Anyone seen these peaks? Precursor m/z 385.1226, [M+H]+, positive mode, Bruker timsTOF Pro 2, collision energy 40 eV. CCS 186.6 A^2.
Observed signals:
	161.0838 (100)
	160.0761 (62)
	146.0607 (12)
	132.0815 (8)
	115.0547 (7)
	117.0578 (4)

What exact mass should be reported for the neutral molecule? 384.1144. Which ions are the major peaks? 161.0838 C10H11NO+, 160.0761 C10H10NO+, 146.0607 C9H8NO+, 132.0815 C9H10N+, 115.0547 C9H7+. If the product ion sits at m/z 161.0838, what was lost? C10H10NO3S. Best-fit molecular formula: C20H20N2O4S. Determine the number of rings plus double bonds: 12. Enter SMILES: CC(=O)N1CCc2ccc(S(=O)(=O)Nc3ccc4oc(C)c(C)c4c3)cc21.
